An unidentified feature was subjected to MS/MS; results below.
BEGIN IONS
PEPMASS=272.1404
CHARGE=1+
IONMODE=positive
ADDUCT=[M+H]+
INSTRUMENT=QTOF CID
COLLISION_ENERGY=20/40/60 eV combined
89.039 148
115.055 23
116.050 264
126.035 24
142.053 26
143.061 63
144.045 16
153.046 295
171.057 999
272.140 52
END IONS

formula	C15H17N3O2
smiles	N(CC1CCCO1)C(=O)c1ccccc1-c1cn[nH]c1
